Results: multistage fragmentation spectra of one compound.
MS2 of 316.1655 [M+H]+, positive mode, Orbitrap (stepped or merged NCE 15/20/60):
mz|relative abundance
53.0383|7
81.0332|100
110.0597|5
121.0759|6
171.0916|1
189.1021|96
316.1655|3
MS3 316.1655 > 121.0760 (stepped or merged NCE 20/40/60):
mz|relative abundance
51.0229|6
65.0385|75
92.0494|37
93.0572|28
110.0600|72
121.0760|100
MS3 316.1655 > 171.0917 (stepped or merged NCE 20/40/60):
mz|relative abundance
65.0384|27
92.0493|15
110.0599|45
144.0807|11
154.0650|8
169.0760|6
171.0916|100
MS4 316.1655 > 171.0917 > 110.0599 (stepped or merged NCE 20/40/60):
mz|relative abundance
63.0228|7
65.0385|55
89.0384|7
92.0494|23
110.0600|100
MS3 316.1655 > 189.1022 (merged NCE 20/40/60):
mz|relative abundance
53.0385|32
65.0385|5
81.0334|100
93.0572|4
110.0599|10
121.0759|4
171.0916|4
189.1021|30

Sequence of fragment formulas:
C17H22N3O3+ -(C10H13NO3)-> C7H9N2+
C17H22N3O3+ -(C6H11NO3)-> C11H11N2+
C17H22N3O3+ -(C6H9NO2)-> C11H13N2O+
Which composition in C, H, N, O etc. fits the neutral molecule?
C17H21N3O3
SMILES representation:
O=C(NC1CCOCC1)N(Cc1ccccn1)Cc1ccco1
